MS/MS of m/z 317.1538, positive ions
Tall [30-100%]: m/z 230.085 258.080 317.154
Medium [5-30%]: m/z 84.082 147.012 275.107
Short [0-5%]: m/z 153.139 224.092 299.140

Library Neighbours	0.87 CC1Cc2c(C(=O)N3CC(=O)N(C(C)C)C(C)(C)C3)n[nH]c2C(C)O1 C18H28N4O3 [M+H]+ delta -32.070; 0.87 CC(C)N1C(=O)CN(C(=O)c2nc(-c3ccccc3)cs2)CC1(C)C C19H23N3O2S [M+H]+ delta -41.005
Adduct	[M+H]+
Formula	C14H24N2O4S
Fragments	258.080 C11H16NO4S+, 230.085 C10H16NO3S+, 147.012 C5H7O3S+
Smiles	CC(C)N1C(=O)CN(C(=O)C2(S(C)(=O)=O)CC2)CC1(C)C
Instrument	Bruker timsTOF Pro 2
Collision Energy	20 eV
Ccs	168.0
